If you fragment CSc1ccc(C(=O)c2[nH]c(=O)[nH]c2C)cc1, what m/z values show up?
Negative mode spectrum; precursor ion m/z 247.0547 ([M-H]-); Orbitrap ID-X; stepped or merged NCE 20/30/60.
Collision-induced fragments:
mass/charge	intensity	annotation
247.0534	100	C12H11N2O2S-
232.0300	56	C11H8N2O2S-
81.9928	32
162.0373	15
108.0033	13	C6H4S-
191.0036	11
147.0140	10
123.0193	7	C5H3N2O2-
53.9980	6
135.9981	6	C7H4OS-
231.0223	6	C11H7N2O2S-
123.9982	5
